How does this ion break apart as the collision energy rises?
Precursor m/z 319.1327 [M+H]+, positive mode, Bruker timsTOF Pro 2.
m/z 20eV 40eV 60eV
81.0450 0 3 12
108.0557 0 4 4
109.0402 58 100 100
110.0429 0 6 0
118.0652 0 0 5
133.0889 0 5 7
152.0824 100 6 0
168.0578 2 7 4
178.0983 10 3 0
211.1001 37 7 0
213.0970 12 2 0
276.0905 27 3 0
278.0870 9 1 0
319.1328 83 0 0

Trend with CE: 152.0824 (C7H10N3O+) dominant early, 109.0402 (C5H5N2O+) dominant late.
Determine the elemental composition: C16H19ClN4O
Inferred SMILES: Cc1[nH]cnc1C(=O)N1CCN(c2cccc(Cl)c2C)CC1
